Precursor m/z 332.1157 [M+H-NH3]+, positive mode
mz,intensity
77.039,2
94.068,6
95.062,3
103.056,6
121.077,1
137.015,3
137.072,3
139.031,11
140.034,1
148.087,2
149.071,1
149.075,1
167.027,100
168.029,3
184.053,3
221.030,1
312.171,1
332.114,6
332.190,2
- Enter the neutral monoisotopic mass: 348.1353
- Elemental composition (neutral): C17H21ClN4O2
- Which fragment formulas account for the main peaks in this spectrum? 167.027 C9H8ClO+, 139.031 C8H8Cl+, 103.056 C8H7+
- SMILES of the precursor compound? Cc1cc(Cl)c(C(=O)NCC(Cc2cnn(C)c2)C(N)=O)cc1C
- Instrument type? Bruker timsTOF Pro 2
- Energy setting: 20/40/60 eV combined
- Collision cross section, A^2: 173.6
